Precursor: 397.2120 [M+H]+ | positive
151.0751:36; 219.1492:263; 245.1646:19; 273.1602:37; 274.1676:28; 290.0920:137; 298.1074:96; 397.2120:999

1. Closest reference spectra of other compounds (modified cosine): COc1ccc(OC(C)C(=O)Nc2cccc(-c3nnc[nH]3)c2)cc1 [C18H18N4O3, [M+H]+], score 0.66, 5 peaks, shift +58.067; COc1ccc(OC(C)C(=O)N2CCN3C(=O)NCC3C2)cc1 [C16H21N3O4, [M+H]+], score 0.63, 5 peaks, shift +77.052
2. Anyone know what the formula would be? C23H28N2O4
3. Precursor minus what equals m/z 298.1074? C6H13N
4. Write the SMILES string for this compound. COc1ccccc1OC(C)C(=O)Nc1cccc(C(=O)N2CCC(C)CC2)c1
5. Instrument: Orbitrap ID-X
6. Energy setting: 20% (normalized)
